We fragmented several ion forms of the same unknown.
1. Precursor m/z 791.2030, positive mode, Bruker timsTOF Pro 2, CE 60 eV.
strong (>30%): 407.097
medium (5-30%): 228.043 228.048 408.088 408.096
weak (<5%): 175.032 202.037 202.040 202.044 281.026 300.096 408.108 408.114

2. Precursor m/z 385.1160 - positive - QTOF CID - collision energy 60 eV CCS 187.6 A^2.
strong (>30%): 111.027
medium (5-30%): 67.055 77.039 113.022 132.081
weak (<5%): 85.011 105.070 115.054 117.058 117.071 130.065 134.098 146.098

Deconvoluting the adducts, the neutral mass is 384.1069 from 791.2030 as [2M+Na]+; 384.1087 from 385.1160 as [M+H]+.
Q: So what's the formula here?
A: C19H20N4OS2
Q: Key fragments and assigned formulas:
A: from the [M+H]+ precursor, 132.081 C9H10N+, 111.027 C6H7S+, 77.039 C6H5+
Q: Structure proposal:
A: O=C(CSc1nncn1CCc1cccs1)N1CCc2ccccc2C1
